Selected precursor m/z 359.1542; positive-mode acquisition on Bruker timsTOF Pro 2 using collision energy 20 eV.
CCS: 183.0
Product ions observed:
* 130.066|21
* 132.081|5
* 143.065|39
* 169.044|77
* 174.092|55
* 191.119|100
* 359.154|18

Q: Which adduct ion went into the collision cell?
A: [M+H]+
Q: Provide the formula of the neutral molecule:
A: C18H22N4O2S
Q: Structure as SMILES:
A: CCc1nc(NC(=O)NC(CO)Cc2c[nH]c3ccccc23)sc1C
